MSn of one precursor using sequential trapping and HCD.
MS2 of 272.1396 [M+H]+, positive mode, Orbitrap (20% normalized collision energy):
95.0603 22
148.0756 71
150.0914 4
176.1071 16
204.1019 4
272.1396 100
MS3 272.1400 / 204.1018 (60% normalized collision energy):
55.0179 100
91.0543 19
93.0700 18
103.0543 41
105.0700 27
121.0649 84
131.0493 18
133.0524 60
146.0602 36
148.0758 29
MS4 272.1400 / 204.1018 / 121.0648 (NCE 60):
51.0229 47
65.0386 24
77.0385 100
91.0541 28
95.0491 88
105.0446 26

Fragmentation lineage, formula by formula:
C15H18N3O2+, minus C3H4N2 gives C12H14NO2+, minus C4H5NO gives C8H9O+
{"formula": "C15H17N3O2", "smiles": "CC(C(=O)N1CCc2ccc(O)cc2C1)n1cccn1"}
